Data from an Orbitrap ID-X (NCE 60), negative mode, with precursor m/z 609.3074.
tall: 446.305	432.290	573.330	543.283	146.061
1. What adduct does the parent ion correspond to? [M+Cl]-
2. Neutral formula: C33H45F3N2O3
3. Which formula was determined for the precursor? C33H45ClF3N2O3-
4. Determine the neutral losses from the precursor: ClH (hydrogen chloride) to 573.330
5. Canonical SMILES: CC1(C)CCC2(C(=O)NCC(F)(F)F)CCC3(C)C(C(=O)CC4C5(C)C=C(C#N)C(=O)C(C)(C)C5CCC43C)C2C1
6. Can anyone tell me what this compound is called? CDDO-dhTFEA
